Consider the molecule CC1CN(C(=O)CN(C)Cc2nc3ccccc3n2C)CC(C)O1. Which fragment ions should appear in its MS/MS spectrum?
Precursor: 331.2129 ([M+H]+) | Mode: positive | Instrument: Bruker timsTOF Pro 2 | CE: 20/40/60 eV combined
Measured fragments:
	118.0649|2 [C8H8N+]
	128.0499|3 [C9H6N+]
	128.1073|16 [C7H14NO+]
	145.0765|100 [C9H9N2+]
	188.1188|40 [C11H14N3+]
	199.1445|7 [C10H19N2O2+]
	216.1136|40 [C12H14N3O+]
	331.2133|17 [C18H27N4O2+]
